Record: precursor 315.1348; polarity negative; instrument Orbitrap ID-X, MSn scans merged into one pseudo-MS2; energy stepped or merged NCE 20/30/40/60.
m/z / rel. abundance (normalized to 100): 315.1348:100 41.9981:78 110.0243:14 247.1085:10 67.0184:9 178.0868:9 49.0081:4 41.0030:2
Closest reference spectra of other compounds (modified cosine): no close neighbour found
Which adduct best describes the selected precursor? [M-H]-
Formula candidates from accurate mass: C17H20N2O4 (-0.7 ppm), C10H26ClN4O3P (-3.3 ppm), C11H26Cl2N4O2 (-3.8 ppm), C14H21FN2O5 (-4.3 ppm); 23 CHNOPSFCl formulas within 5 ppm
Top-ranked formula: C17H20N2O4
Marker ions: 41.9981 = cyanate
Groups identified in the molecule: amide, benzene ring, furan
Compound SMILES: CCCOc1cccc(C(=O)NCCNC(=O)c2ccco2)c1
